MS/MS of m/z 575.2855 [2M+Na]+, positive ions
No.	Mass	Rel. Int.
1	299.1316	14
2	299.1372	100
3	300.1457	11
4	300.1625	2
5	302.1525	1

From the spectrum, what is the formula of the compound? C15H20N2O3. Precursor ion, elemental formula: C30H40N4NaO6+. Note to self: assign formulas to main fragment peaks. 299.1372 C15H20N2NaO3+. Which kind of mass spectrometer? Bruker timsTOF Pro 2. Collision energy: 20 eV. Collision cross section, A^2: 229.6.
